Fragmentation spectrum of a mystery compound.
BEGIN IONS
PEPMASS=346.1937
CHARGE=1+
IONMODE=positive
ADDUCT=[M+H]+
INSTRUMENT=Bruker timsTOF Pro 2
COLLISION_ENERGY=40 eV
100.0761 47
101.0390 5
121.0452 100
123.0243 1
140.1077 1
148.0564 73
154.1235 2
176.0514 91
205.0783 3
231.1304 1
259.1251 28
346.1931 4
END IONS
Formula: C19H24FN3O2. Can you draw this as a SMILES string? Fc1cccc(-c2nc(CN3CCC(CN4CCOCC4)C3)co2)c1.
